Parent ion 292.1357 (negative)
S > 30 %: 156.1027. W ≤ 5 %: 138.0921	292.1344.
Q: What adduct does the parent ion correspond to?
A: [M-H]-
Q: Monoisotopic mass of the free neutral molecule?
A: 293.1427
Q: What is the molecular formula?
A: C16H20FNO3
Q: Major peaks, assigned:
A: 156.1027 C8H14NO2-
Q: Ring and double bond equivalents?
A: 7
Q: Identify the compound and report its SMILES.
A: O=C(O)CCC1CCCCN1C(=O)Cc1ccc(F)cc1
Q: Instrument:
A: Bruker timsTOF Pro 2
Q: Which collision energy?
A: 20 eV
Q: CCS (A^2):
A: 178.2
